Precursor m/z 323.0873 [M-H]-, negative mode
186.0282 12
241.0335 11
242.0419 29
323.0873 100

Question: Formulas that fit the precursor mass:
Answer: C13H11F3N6O (-0.2 ppm), C23H13FO (-1.4 ppm), C11H16N8S2 (+2.0 ppm), C12H21ClF4OS (+2.5 ppm), C10H17F5N2O2S (+4.6 ppm); 38 CHNOPSFCl formulas within 5 ppm
Question: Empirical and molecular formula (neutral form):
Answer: C13H11F3N6O
Question: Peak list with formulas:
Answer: 242.0419 C9H5F3N4O-; 186.0282 C7H3F3N3-
Question: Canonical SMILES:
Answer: c1cc(C(F)(F)F)cc2nnc(CNC(=O)Cn3ccnc3)n12
Question: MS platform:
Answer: Orbitrap ID-X
Question: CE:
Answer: NCE 20
